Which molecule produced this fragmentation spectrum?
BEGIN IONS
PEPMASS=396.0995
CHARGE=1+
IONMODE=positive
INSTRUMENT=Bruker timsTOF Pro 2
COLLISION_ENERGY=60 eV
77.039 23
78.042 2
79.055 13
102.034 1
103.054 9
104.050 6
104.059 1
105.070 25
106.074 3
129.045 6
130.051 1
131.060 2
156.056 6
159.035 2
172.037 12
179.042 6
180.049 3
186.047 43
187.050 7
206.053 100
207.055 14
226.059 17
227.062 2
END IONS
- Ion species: [M+H]+
- What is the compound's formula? C18H16F3N3O2S
- Groups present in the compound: aniline nitrogen; sulfonamide; benzene ring; pyrazole; trifluoromethyl
- Translate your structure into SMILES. Cc1ccc(C)c(S(=O)(=O)Nc2cnn(-c3ccccc3)c2C(F)(F)F)c1
